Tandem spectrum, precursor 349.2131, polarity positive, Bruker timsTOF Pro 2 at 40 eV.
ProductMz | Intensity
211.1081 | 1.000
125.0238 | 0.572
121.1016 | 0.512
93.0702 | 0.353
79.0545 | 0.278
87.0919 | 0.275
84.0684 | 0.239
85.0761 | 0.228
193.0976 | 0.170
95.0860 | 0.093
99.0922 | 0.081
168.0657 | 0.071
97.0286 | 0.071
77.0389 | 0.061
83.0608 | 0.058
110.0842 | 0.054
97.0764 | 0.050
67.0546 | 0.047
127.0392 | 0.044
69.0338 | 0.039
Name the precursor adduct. [M+H]+. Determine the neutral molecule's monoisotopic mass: 348.2049. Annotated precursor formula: C19H29N2O4+. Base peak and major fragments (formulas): 211.1081 C10H15N2O3+; 125.0238 C6H5O3+; 121.1016 C9H13+; 93.0702 C7H9+; 87.0919 C4H11N2+; 85.0761 C4H9N2+; 84.0684 C4H8N2+; 79.0545 C6H7+. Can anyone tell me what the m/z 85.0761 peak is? C4H9N2+. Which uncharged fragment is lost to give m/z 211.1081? C9H14O. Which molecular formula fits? C19H28N2O4. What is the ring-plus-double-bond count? 7. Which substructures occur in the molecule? amide; phenol; tertiary amine; piperazine. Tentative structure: O=C(CCC1CCCCC1)N1CCN(Cc2cc(=O)c(O)co2)CC1.
